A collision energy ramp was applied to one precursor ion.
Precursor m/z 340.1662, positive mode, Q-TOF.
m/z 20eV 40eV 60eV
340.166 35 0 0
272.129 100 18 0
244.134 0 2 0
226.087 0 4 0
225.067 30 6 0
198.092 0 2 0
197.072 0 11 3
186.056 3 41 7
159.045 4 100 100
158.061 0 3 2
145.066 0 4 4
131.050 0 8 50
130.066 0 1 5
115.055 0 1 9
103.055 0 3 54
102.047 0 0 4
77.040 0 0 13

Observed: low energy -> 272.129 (C16H18NO3+) base peak; high energy -> 159.045 (C10H7O2+) base peak.
Which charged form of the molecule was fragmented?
[M+H]+
Fragment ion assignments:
272.129 C16H18NO3+; 225.067 C13H9N2O2+; 197.072 C12H9N2O+; 186.056 C11H8NO2+; 159.045 C10H7O2+; 131.050 C9H7O+; 103.055 C8H7+; 77.040 C6H5+
Which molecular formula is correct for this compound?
C19H21N3O3
SMILES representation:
CCOC1(C)CN(C(=O)c2oc3ccccc3c2Cn2cccn2)C1
